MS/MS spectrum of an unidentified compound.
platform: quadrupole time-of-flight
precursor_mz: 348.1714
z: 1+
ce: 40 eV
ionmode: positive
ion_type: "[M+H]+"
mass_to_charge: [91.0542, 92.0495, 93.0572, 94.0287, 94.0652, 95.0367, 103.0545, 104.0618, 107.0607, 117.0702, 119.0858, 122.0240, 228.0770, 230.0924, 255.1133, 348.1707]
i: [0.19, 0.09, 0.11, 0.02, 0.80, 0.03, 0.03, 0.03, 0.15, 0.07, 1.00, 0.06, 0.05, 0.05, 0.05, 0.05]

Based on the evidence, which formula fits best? C21H21N3O2
Tentative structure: CCc1ccc(CN(Cc2cccnc2)C(=O)c2cc[nH]c(=O)c2)cc1
